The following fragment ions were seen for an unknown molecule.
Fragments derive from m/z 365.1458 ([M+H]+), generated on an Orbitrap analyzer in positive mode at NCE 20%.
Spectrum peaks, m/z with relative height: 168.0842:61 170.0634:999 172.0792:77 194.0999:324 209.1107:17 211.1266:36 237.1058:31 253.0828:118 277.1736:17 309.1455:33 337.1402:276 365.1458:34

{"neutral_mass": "364.1392", "precursor_ion": "C17H25N4OS2+", "fragments": "237.1058 C12H17N2OS+; 211.1266 C11H19N2S+; 194.0999 C11H16NS+; 168.0842 C9H14NS+", "formula": "C17H24N4OS2", "rdbe": "8", "groups": "amide; tertiary amine; piperidine; thiophene", "smiles": "c1(CCC)nnsc1C(=O)NCCN1CCC(c2cccs2)CC1"}
